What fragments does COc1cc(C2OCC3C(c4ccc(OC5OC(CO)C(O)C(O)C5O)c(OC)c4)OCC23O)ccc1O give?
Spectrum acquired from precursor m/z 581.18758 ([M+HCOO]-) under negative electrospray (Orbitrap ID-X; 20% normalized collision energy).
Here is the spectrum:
strong (>30%): 373.12619
medium (5-30%): 193.04991 [C10H9O4-] 211.06043 [C10H11O5-] 343.11588
weak (<5%): 163.03998 [C9H7O3-] 181.05035 [C9H9O4-]
